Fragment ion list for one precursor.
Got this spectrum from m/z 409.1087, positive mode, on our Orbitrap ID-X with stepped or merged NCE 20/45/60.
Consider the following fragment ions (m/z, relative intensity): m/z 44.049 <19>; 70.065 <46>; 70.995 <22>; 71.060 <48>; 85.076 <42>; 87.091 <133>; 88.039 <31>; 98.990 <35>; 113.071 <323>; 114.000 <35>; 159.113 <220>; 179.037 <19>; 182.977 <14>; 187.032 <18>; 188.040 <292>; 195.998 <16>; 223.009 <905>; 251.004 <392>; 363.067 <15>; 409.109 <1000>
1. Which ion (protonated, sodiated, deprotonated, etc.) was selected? [M+H]+
2. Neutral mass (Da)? 408.1023
3. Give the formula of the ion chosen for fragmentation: C18H22ClN4O3S+
4. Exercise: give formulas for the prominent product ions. 251.004 C11H8ClN2OS+, 223.009 C10H8ClN2S+, 188.040 C10H8N2S+, 159.113 C7H15N2O2+, 113.071 C5H9N2O+, 87.091 C4H11N2+, 85.076 C4H9N2+, 70.065 C4H8N+
5. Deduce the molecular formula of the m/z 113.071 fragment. C5H9N2O+
6. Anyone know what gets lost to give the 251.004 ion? C7H14N2O2
7. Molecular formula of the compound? C18H21ClN4O3S
8. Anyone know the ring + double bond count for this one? 10
9. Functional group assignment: amide, aniline nitrogen, carbamate, benzene ring, piperazine, thiazole, aryl chloride
10. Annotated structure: CCOC(=O)N1CCN(C(=O)Cc2csc(Nc3cccc(Cl)c3)n2)CC1
